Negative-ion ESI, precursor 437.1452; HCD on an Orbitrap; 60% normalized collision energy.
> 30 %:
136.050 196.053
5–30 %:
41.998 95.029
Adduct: [M-H]-
Formula: C23H23FN4O2S
Precursor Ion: C23H22FN4O2S-
Fragments: 41.998 CNO-
Diagnostic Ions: 41.998 = cyanate
Smiles: CC(NC(=O)c1ccc(Oc2nccnc2N2CCSCC2)cc1)c1ccc(F)cc1
